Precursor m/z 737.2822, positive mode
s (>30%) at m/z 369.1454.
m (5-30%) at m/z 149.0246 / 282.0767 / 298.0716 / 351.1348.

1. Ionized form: [2M+H]+
2. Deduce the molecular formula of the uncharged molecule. C20H20N2O5
3. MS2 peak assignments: 369.1454 C20H21N2O5+, 351.1348 C20H19N2O4+, 298.0716 C16H12NO5+, 282.0767 C16H12NO4+, 149.0246 C8H5O3+
4. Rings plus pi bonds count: 12
5. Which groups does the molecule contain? carboxylic acid, amide, methoxy, benzene ring, pyrrolidine
6. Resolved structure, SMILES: N(C(=O)c1ccc(C(=O)O)cc1)c1cc(C(=O)N2CCCC2)ccc1OC
7. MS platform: Bruker timsTOF Pro 2
8. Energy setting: stepped 20/40/60 eV
9. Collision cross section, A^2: 266.7
